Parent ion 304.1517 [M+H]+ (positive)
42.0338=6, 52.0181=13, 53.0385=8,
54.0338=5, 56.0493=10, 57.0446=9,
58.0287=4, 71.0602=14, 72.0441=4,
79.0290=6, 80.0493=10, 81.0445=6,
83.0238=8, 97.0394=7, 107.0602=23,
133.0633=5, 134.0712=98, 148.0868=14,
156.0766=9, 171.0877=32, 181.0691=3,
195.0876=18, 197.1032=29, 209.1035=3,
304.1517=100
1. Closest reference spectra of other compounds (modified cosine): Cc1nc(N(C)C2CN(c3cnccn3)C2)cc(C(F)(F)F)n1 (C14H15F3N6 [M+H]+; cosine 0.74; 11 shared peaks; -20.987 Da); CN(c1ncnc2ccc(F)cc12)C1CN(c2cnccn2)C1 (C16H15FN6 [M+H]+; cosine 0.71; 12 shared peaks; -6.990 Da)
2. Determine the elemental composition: C13H17N7O2
3. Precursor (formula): C13H18N7O2+
4. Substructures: methoxy
5. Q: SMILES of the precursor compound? COc1nc(OC)nc(N(C)C2CN(c3cnccn3)C2)n1
6. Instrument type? Orbitrap ID-X, MSn scans merged into one pseudo-MS2
7. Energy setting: NCE 20/30/40/60 merged
